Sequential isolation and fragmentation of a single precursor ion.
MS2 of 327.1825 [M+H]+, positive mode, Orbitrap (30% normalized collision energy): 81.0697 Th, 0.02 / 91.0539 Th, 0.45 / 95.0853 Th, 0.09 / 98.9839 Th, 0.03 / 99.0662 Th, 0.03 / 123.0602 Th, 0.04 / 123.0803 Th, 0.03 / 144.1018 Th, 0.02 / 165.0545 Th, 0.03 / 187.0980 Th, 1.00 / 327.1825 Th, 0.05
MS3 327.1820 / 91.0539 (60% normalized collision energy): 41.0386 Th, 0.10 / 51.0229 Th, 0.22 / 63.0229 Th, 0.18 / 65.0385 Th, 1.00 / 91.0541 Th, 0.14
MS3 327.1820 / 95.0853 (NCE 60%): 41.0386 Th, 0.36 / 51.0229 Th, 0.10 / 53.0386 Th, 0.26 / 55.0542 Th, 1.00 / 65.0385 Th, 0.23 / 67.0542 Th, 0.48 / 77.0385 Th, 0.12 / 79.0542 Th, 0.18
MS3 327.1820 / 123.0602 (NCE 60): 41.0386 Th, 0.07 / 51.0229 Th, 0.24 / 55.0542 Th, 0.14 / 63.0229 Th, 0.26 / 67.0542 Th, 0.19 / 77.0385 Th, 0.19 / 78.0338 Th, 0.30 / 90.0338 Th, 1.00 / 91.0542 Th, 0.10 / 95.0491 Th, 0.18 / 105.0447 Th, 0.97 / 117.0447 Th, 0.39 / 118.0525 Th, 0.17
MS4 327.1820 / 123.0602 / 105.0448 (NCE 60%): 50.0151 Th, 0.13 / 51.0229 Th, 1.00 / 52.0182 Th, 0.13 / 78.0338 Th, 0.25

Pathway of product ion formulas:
C18H23N4O2+, minus C11H16N4O2 gives C7H7+
C18H23N4O2+, minus C11H12N4O2 gives C7H11+
What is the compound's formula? C18H22N4O2
Top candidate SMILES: CCn1c(NC(=O)CCC2CCOCC2)nc2cc(C#N)ccc21
